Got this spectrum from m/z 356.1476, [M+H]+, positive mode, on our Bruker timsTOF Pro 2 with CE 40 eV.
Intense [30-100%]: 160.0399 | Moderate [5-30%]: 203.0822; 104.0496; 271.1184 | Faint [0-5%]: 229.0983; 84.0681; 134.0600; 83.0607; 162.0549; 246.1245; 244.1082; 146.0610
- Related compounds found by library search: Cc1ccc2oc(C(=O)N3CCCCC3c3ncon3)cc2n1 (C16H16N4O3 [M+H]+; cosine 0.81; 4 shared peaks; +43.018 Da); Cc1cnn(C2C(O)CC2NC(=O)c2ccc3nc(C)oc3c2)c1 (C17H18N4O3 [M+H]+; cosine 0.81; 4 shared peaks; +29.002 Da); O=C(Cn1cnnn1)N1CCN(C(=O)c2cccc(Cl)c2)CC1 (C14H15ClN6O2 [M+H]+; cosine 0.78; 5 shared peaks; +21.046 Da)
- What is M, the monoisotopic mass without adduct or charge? 355.1393
- Formula: C16H17N7O3
- Precursor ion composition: C16H18N7O3+
- Structural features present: amide, pyridine, piperazine, furan
- Putative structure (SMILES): Cc1ccc2oc(C(=O)N3CCN(C(=O)Cn4cnnn4)CC3)cc2n1
- Which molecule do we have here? 1-(4-{5-methylfuro[3,2-b]pyridine-2-carbonyl}piperazin-1-yl)-2-(1H-1,2,3,4-tetrazol-1-yl)ethan-1-one
